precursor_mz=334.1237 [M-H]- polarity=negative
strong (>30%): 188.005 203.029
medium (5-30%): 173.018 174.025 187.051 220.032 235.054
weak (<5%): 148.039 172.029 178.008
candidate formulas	C12H24ClF2NO5 (-0.4 ppm), C16H21N3O3S (+1.8 ppm), C9H18FN9O2S (+6.4 ppm); 59 CHNOPSFCl formulas within 10 ppm
formula	C16H21N3O3S
fragments	235.054 C11H11N2O2S-, 220.032 C10H8N2O2S-, 203.029 C10H7N2OS-, 173.018 C9H5N2S-
smiles	O(C)c1cc(OC)ccc1-c1csc(NC(=O)NC(C)(C)C)n1
name	3-tert-butyl-1-[4-(2,4-dimethoxyphenyl)-1,3-thiazol-2-yl]urea
instrument	Bruker timsTOF Pro 2
collision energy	40 eV
ccs	190.7
